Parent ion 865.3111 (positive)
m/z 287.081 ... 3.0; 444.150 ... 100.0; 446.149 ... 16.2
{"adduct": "[2M+Na]+", "neutral_mass": "421.1606", "formula": "C19H27N5O2S2", "precursor_ion": "C38H54N10NaO4S4+", "instrument": "Bruker timsTOF Pro 2", "collision_energy": "stepped 20/40/60 eV", "ccs": "283.0"}
